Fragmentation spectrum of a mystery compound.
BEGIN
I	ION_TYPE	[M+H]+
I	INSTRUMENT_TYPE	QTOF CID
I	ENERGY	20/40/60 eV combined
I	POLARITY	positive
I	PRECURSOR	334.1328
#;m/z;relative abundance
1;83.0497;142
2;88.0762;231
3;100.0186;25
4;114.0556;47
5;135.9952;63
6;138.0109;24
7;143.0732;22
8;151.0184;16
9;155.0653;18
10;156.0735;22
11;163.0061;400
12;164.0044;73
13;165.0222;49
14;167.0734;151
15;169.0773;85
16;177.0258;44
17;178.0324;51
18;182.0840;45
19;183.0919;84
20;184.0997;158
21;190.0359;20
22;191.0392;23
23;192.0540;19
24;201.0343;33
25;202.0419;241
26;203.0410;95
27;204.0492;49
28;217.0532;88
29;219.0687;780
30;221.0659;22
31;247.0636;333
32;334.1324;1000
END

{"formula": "C17H20ClN3O2", "smiles": "CC1CN(c2cc(Cl)ccc2C#N)CC1C(=O)N1CCOCC1"}
